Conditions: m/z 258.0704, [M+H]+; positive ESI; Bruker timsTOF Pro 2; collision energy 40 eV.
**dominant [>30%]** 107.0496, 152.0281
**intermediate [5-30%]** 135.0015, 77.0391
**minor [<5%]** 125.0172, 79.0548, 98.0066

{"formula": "C13H11N3OS", "smiles": "NCc1ccc(Oc2ncnc3ccsc23)cc1", "name": "1-(4-{thieno[3,2-d]pyrimidin-4-yloxy}phenyl)methanamine"}
